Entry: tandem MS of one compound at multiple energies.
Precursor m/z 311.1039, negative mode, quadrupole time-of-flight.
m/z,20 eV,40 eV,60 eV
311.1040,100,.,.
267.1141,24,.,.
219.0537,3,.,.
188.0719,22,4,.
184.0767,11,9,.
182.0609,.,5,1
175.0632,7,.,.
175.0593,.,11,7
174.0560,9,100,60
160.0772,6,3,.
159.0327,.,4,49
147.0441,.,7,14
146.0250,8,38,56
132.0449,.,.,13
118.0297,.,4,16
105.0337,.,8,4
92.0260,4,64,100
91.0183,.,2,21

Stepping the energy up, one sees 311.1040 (C17H15N2O4-) lose its lead to 92.0260 (C6H4O-).
{"adduct": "[M-H]-", "fragments": "267.1141 C16H15N2O2-, 188.0719 C11H10NO2-, 184.0767 C12H10NO-, 174.0560 C10H8NO2-, 159.0327 C9H5NO2-, 146.0250 C8H4NO2-, 132.0449 C8H6NO-, 118.0297 C7H4NO-", "formula": "C17H16N2O4", "smiles": "O=C(NC1(C(=O)O)CC1)c1cccc(OCc2cccnc2)c1", "name": "1-{3-[(pyridin-3-yl)methoxy]benzamido}cyclopropane-1-carboxylic acid"}
